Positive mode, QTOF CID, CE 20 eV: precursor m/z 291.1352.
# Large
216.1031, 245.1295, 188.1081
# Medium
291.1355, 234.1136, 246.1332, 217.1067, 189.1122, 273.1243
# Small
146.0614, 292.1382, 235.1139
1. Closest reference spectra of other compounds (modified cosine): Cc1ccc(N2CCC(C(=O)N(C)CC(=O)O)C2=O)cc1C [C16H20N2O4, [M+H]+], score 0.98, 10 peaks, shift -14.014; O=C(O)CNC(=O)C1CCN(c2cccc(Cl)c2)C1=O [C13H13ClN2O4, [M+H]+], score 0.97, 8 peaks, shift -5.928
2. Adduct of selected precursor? [M+H]+
3. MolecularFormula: C15H18N2O4
4. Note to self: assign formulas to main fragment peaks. 273.1243 C15H17N2O3+; 245.1295 C14H17N2O2+; 216.1031 C13H14NO2+; 188.1081 C12H14NO+; 146.0614 C9H8NO+
5. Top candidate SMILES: Cc1cc(C)cc(N2CCC(C(=O)NCC(=O)O)C2=O)c1
